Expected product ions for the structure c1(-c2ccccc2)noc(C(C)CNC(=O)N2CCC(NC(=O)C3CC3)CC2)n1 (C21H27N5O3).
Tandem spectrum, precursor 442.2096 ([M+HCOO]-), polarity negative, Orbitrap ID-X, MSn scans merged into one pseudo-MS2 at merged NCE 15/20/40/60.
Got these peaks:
41.9984 : 16 CNO- / 44.9977 : 100 / 83.0503 : 4 C5H7O- / 84.0455 : 9 C4H6NO- / 110.0612 : 11 C6H8NO- / 165.1034 : 3 C9H13N2O- / 173.0717 : 3 C10H9N2O- / 222.1247 : 24 C11H16N3O2-
